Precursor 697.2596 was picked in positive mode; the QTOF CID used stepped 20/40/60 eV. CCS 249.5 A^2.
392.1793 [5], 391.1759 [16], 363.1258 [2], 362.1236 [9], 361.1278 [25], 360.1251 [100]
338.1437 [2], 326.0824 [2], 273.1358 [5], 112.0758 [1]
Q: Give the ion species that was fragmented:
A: [2M+Na]+
Q: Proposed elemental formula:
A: C17H23NO4S
Q: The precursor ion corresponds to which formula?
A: C34H46N2NaO8S2+
Q: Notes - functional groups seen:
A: amide, sulfone, methoxy, benzene ring, pyrrolidine
Q: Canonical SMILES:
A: C1CC(C(=O)N2CCCC2Cc2ccc(OC)cc2)CS1(=O)=O
Q: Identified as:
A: 3-{2-[(4-methoxyphenyl)methyl]pyrrolidine-1-carbonyl}-1lambda6-thiolane-1,1-dione
